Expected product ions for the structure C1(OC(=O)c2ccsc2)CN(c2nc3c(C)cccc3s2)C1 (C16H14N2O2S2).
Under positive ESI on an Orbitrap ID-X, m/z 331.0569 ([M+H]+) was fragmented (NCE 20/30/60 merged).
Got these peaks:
# strong (30-100%)
203.064, 331.057
# medium (5-30%)
176.053, 110.990, 163.045, 123.026
# weak (0-5%)
150.037, 148.021, 186.037, 164.040, 188.040
